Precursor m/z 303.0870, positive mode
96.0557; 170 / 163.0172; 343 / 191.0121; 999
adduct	[M+H]+
candidate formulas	C12H10F4N4O (+2.2 ppm), C11H21Cl2FN2S (+3.5 ppm), C7H17ClFN6O2P (-8.6 ppm); 56 CHNOPSFCl formulas within 10 ppm
formula	C12H10F4N4O
fragments	191.0121 C8H3F4O+, 96.0557 C4H6N3+
groups	amide; benzene ring; trifluoromethyl; aryl fluoride
smiles	Cc1nc(CNC(=O)c2ccc(F)c(C(F)(F)F)c2)n[nH]1
name	4-fluoro-N-[(5-methyl-1H-1,2,4-triazol-3-yl)methyl]-3-(trifluoromethyl)benzamide
instrument	Bruker timsTOF Pro 2
collision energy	40 eV
ccs	168.8
